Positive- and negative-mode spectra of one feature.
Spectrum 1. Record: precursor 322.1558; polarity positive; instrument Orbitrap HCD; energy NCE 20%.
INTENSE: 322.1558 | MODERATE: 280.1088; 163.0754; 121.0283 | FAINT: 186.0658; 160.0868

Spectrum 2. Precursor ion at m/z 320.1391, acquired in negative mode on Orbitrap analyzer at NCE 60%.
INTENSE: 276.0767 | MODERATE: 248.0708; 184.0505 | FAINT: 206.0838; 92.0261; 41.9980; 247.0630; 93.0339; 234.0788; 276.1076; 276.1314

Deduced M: 321.1485 from 322.1558 as [M+H]+, 321.1464 from 320.1391 as [M-H]-.
Question: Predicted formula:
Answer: C19H19N3O2
Question: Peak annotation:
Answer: from the [M+H]+ precursor, 280.1088 C16H14N3O2+, 163.0754 C10H11O2+, 121.0283 C7H5O2+
Question: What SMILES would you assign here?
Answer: CC(C)Oc1ccc(C(=O)Nc2cccc(-c3ccn[nH]3)c2)cc1
